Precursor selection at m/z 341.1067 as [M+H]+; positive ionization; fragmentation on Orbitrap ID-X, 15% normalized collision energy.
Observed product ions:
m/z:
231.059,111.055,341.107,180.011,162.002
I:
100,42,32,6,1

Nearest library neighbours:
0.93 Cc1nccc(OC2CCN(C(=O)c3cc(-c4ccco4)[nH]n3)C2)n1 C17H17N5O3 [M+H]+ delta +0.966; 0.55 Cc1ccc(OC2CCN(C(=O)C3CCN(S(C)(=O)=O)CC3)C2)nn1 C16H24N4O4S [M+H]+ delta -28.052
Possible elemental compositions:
C17H16N4O2S (+0.1 ppm), C11H21ClF4N2OS (-1.5 ppm), C12H22ClF4O2P (+3.6 ppm), C15H23Cl2FO3 (-4.1 ppm); 44 CHNOPSFCl formulas within 5 ppm
Best-fit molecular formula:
C17H16N4O2S
Which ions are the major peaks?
231.059 C12H11N2OS+, 111.055 C5H7N2O+
Rings/DBs:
12
SMILES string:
Cc1nccc(OC2CCN(C(=O)c3nc4ccccc4s3)C2)n1
